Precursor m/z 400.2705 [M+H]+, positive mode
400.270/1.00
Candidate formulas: C22H33N5O2 (-0.5 ppm), C13H35FN9O2P (-0.8 ppm), C17H34ClN9 (+1.6 ppm), C19H34FN5O3 (-3.4 ppm); 17 CHNOPSFCl formulas within 5 ppm
Predicted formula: C22H33N5O2
Instrument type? Orbitrap ID-X
Energy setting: NCE 20%
